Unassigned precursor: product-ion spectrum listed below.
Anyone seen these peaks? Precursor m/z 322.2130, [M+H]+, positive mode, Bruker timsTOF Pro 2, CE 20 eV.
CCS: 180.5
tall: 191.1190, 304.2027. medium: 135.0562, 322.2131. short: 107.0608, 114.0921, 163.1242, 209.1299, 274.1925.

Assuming [M+H]+, subtracting the adduct gives 322.2130 - 1.0073 = 321.2057 Da for the neutral.
Elemental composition C17H27N3O3 (+1.5 ppm, RDBE 6), picked from 16 formulas within 10 ppm.
Formulas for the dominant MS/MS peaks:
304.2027 C17H26N3O2+, loss of water (H2O)
191.1190 C11H15N2O+, loss of C6H13NO2
135.0562 C7H7N2O+, loss of C10H21NO2
Which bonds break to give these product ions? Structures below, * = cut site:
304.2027 *C1(CNC(=O)c2cnn(C(C)CC)c2C2CC2)CCOCC1
191.1190 *C(=O)c1cnn(C(C)CC)c1C1CC1
135.0562 *C(=O)c1cnn(*)c1C1CC1
Annotation: CCC(C)n1ncc(C(=O)NCC2(O)CCOCC2)c1C1CC1, C17H27N3O3
The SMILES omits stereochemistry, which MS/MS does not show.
